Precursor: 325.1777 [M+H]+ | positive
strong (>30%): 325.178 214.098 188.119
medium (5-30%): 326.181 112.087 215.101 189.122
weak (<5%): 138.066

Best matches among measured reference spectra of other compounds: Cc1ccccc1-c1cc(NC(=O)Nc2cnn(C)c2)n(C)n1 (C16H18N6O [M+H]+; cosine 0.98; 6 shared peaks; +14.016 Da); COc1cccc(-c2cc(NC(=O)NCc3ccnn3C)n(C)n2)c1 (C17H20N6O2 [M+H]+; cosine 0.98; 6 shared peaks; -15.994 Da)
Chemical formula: C17H20N6O
Top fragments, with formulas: 214.098 C12H12N3O+, 188.119 C11H14N3+, 138.066 C6H8N3O+, 112.087 C5H10N3+
What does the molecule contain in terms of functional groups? urea; benzene ring; pyrazole
Structure, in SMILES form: Cc1ccccc1-c1cc(NC(=O)Nc2c(C)n[nH]c2C)n(C)n1
Instrument: Bruker timsTOF Pro 2
Collision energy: 20 eV
CCS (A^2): 185.2
